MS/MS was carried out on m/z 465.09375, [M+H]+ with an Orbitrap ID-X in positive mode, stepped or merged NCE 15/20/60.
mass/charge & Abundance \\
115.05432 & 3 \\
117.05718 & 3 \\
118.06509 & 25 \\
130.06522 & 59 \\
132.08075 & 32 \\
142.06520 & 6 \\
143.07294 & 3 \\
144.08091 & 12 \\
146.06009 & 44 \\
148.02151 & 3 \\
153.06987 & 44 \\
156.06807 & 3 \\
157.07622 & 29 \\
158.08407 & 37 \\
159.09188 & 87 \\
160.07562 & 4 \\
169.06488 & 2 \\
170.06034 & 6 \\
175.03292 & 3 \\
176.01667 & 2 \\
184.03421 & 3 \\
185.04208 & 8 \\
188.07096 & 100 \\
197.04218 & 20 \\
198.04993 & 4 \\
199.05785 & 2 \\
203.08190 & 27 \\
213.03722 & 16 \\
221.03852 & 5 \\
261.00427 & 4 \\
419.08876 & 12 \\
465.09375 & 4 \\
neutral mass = 464.0864
precursor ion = C24H21N2O4S2+
fragments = 188.07096 C11H10NO2+, 159.09188 C10H11N2+, 130.06522 C9H8N+
diagnostic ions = 159.09188 = tryptophan immonium; 130.06522 = indolylmethyl (quinolinium)
formula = C24H20N2O4S2
rdbe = 16
class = Amino acids, peptides, and analogues
groups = carboxylic acid, sulfonamide, benzene ring, indole, thiophene, alkyne
smiles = Cc1ccc(C#Cc2ccc(S(=O)(=O)NC(Cc3c[nH]c4ccccc34)C(=O)O)s2)cc1
